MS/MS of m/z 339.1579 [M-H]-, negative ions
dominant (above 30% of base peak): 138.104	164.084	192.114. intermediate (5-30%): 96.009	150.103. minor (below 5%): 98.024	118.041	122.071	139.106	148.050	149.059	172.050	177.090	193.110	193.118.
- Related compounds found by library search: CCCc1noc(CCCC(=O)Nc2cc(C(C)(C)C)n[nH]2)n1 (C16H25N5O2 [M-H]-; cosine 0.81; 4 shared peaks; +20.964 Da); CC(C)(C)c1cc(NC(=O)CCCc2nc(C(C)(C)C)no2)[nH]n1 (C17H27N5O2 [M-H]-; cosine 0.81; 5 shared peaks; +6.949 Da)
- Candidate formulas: C17H20N6O2 (+1.2 ppm), C11H22F2N6O4 (-5.5 ppm), C19H26F2OS (-6.1 ppm); 47 CHNOPSFCl formulas within 10 ppm
- What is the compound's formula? C17H20N6O2
- Main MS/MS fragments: 192.114 C10H14N3O-; 164.084 C8H10N3O-; 138.104 C7H12N3-
- SMILES: CC(C)(C)c1cc(NC(=O)CCc2nc(-c3cccnc3)no2)[nH]n1
- MS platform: Bruker timsTOF Pro 2
- CE: 40 eV
- Collision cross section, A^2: 195.7
